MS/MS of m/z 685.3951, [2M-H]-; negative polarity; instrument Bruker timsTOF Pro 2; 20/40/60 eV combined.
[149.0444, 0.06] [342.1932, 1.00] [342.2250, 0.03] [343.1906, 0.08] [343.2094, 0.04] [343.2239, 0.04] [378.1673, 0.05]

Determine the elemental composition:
C18H25N5O2
Which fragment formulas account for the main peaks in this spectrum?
342.1932 C18H24N5O2-
